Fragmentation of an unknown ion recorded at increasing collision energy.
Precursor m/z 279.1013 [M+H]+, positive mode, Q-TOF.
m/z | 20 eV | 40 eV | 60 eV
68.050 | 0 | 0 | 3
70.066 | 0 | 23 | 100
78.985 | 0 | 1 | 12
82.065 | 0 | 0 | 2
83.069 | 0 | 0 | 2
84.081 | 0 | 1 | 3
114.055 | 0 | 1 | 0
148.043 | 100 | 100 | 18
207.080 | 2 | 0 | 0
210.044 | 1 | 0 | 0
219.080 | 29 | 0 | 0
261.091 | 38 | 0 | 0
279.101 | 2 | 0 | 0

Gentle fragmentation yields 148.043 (C5H10NO2S+) as the main ion, while stronger fragmentation makes 70.066 (C4H8N+) the main ion.
Main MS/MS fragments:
261.091 C10H17N2O4S+, 219.080 C8H15N2O3S+, 148.043 C5H10NO2S+, 78.985 CH3O2S+, 70.066 C4H8N+
Determine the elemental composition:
C10H18N2O5S
Structure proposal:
CN(CCC(=O)O)C(=O)C1CCCN1S(C)(=O)=O
Name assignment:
3-[1-(1-methanesulfonylpyrrolidin-2-yl)-N-methylformamido]propanoic acid
